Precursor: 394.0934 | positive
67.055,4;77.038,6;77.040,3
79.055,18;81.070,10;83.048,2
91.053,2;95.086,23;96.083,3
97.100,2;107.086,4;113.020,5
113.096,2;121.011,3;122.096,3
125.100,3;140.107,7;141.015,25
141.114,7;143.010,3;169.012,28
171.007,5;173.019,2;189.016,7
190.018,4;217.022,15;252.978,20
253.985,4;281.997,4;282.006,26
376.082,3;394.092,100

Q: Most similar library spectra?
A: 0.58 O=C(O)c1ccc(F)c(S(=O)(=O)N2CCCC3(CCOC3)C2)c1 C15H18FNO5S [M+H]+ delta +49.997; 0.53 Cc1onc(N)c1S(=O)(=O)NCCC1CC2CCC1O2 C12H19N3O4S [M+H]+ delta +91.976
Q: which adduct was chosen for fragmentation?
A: [M+H]+
Q: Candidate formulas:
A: C16H18F3NO5S (+0.9 ppm), C22H14ClF2N3 (+4.3 ppm), C17H19F4NOS2 (+4.3 ppm), C13H18F2N5O3PS (+6.4 ppm), C14H17F6NO3S (+7.1 ppm); 168 CHNOPSFCl formulas within 10 ppm
Q: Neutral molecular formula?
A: C16H18F3NO5S
Q: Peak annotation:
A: 282.006 C9H7F3NO4S+, 252.978 C8H4F3O4S+, 189.016 C8H4F3O2+, 141.114 C8H15NO+, 141.015 C7H3F2O+, 140.107 C8H14NO+, 95.086 C7H11+, 81.070 C6H9+
Q: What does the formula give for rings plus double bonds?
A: 7
Q: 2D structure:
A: O=C(O)c1ccc(S(=O)(=O)N2CCC3(CCOCC3)C2)cc1C(F)(F)F
Q: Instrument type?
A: Bruker timsTOF Pro 2
Q: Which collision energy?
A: stepped 20/40/60 eV
Q: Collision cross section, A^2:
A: 187.0
